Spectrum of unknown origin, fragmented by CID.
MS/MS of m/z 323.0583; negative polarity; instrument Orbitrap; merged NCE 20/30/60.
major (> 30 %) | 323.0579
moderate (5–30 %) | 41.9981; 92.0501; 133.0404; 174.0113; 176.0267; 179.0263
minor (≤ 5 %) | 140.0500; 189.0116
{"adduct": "[M-H]-", "formula": "C18H13ClN2O2", "smiles": "c1cccc(N2NC(=O)C(=CC=Cc3ccccc3Cl)C2=O)c1", "name": "CPYPP"}
